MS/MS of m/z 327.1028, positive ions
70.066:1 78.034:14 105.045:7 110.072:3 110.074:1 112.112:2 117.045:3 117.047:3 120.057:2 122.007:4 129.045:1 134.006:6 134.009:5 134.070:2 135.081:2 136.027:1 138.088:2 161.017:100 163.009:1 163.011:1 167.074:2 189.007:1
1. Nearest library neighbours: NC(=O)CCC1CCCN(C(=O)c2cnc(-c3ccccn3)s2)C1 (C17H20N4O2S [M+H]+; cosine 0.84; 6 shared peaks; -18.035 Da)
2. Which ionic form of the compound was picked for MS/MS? [M+H]+
3. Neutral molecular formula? C15H14N6OS
4. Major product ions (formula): 161.017 C8H5N2S+; 105.045 C6H5N2+; 78.034 C5H4N+
5. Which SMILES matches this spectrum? Cc1nnc2n1CCN(C(=O)c1cnc(-c3ccccn3)s1)C2
6. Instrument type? Bruker timsTOF Pro 2
7. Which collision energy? 60 eV
8. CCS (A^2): 181.1
